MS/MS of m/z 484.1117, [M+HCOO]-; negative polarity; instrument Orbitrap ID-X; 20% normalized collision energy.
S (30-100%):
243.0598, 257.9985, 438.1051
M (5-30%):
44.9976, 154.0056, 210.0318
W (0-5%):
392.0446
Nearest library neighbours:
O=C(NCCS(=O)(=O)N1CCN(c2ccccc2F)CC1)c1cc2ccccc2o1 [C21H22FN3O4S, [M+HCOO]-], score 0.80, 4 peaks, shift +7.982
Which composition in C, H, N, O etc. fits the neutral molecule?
C20H23ClFN3O3S
2D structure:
O=C(NCCCS(=O)(=O)N1CCN(c2ccc(F)cc2)CC1)c1ccc(Cl)cc1
